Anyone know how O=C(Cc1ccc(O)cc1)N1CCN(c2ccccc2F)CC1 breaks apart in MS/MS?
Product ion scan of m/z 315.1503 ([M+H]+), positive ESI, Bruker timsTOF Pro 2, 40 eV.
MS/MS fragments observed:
dominant (above 30% of base peak) at m/z 107.0496,138.0718,181.1140.
intermediate (5-30%) at m/z 77.0388,179.0982.
minor (below 5%) at m/z 118.0648.
